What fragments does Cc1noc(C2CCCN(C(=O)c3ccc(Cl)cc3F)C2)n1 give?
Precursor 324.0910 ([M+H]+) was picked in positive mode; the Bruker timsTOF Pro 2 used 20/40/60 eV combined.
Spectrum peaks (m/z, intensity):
108.984 (5), 128.991 (28), 151.087 (5), 156.986 (100), 324.092 (31)
